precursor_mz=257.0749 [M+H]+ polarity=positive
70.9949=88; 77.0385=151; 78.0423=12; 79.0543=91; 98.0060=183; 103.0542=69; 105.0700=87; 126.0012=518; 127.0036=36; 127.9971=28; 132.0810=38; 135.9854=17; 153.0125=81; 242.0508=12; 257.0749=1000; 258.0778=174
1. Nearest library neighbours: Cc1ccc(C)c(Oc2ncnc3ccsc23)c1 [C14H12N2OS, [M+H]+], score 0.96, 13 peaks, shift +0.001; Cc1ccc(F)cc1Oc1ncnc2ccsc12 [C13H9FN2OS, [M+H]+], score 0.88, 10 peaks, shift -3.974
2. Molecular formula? C14H12N2OS
3. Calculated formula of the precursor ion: C14H13N2OS+
4. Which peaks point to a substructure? 77.0385 = phenyl
5. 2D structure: c1csc2c(Oc3cccc(CC)c3)ncnc12
6. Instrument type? Bruker timsTOF Pro 2
7. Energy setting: stepped 20/40/60 eV
8. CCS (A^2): 160.2
